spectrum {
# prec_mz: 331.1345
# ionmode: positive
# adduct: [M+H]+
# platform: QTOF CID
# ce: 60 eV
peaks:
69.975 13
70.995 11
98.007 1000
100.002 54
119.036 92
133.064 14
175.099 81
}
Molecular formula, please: C15H18N6OS. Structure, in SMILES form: CN(Cc1nccs1)C(=O)c1cc(C(C)(C)C)n2ncnc2n1. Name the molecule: 7-tert-butyl-N-methyl-N-[(1,3-thiazol-2-yl)methyl]-[1,2,4]triazolo[1,5-a]pyrimidine-5-carboxamide.
